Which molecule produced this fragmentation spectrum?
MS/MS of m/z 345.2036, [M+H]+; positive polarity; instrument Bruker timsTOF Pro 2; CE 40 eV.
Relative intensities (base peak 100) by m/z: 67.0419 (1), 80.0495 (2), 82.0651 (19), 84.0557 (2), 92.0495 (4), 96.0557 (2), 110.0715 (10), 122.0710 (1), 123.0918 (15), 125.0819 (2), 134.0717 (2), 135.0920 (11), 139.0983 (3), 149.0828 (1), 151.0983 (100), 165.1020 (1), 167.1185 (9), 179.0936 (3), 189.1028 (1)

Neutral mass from [M+H]+: 345.2036 - 1.0073 = 344.1963 Da.
A 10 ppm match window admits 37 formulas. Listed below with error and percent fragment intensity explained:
C17H24N6O2 +0.7 ppm, 100%
C12H25ClN10 +3.2 ppm, 100%
C15H23F3N6 +7.8 ppm, 100%
Product-ion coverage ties C17H24N6O2 with C12H25ClN10; formula assigned as C17H24N6O2 (+0.7 ppm, RDBE 9).
Fragment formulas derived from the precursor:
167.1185 C9H15N2O+, loss of C8H10N4O
151.0983 C7H11N4+, loss of C10H14N2O2
139.0983 C6H11N4+, loss of C11H14N2O2
135.0920 C8H11N2+, loss of C9H14N4O2
123.0918 C7H11N2+, loss of C10H14N4O2
110.0715 C5H8N3+, loss of C12H17N3O2
92.0495 C6H6N+, loss of C11H19N5O2
82.0651 C5H8N+, loss of C12H17N5O2
Putative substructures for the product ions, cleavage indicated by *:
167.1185 *N(CCOC)Cc1ccccn1
151.0983 *C1Cn2c(C)nnc2CN1C
139.0983 *Cn1c(C)nnc1CN(*)C
135.0920 *CCN(*)Cc1ccccn1
The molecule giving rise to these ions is COCCN(Cc1ccccn1)C(=O)C1Cn2c(C)nnc2CN1C (C17H24N6O2).
